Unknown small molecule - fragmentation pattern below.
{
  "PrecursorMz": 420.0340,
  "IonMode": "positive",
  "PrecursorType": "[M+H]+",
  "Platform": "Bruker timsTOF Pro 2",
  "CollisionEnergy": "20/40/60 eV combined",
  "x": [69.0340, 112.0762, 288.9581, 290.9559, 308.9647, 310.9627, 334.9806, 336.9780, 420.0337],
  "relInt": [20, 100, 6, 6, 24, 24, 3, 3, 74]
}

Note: [M+H]+ assumed; M = 420.0340 - 1.0073 = 419.0267 Da.
Elemental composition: C16H14BrF4N3O, +2.6 ppm, RDBE 9.
My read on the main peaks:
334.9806 C12H8BrF4N2+, loss of C4H7NO
308.9647 C10H6BrF4N2+, loss of C6H9NO
288.9581 C10H5BrF3N2+, loss of C6H10FNO
112.0762 C6H10NO+, loss of C10H5BrF4N2
69.0340 C4H5O+, loss of C12H10BrF4N3
Give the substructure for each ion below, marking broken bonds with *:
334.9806 *CCNc1cc(C(F)(F)F)nc2c(F)cc(Br)cc12
308.9647 *Nc1cc(C(F)(F)F)nc2c(F)cc(Br)cc12
112.0762 *CCNC(=O)C1CC1
69.0340 *C(=O)C1CC1
Our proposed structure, O=C(NCCNc1cc(C(F)(F)F)nc2c(F)cc(Br)cc12)C1CC1, matches the formula C16H14BrF4N3O.
